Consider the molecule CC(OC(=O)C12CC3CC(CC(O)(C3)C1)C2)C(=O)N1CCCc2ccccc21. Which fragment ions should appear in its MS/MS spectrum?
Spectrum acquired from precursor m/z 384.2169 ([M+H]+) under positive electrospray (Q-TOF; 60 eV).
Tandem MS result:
major (>30%): 93.070 [C7H9+],95.050 [C6H7O+],107.086 [C8H11+],151.112 [C10H15O+] | moderate (5-30%): 77.039 [C6H5+],91.055 [C7H7+],109.065 [C7H9O+],132.082 [C9H10N+]
CCS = 197.0
